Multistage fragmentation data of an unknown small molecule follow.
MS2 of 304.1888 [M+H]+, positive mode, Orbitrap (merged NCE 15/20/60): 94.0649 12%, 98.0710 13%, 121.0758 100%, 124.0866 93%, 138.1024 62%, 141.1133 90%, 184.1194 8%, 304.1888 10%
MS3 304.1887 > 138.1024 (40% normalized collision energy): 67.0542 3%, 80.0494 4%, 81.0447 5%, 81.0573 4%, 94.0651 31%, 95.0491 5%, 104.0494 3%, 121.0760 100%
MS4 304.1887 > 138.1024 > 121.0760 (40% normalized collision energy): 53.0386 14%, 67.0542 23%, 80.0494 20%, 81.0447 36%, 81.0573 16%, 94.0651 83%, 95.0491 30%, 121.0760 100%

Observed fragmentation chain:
C14H22N7O+ -(C7H10N4O)-> C7H12N3+ -(H3N)-> C7H9N2+
Which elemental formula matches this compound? C14H21N7O
SMILES: O=C(NC(C)c1n[nH]c(CC)n1)NC1CCCc2cn[nH]c21
